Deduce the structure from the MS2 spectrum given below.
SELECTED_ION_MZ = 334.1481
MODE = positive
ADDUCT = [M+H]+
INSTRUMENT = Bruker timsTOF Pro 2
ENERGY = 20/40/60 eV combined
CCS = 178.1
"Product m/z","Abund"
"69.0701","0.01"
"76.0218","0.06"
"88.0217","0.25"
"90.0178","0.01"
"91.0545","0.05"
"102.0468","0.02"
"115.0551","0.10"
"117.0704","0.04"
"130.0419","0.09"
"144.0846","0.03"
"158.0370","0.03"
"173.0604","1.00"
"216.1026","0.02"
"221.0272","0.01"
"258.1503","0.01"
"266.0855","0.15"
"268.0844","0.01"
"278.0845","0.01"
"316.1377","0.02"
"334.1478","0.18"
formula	C18H23NO3S
smiles	CCc1ccc2occ(C(=O)N3CCS(=O)C(C)(C)CC3)c2c1
